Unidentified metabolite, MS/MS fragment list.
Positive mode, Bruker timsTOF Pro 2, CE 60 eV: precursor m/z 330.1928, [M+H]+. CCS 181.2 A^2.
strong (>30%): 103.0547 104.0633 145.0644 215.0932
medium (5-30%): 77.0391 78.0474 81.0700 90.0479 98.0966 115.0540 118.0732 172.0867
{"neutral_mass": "329.1852", "precursor_ion": "C17H24N5O2+", "fragments": "215.0932 C11H11N4O+; 104.0633 C8H8+; 103.0547 C8H7+; 81.0700 C6H9+; 77.0391 C6H5+", "diagnostic_ions": "77.0391 = phenyl", "formula": "C17H23N5O2", "rdbe": "9", "groups": "urea, benzene ring", "smiles": "c1cc(C(C)NC(=O)NCC2(C)CCCO2)ccc1-n1ccnn1"}
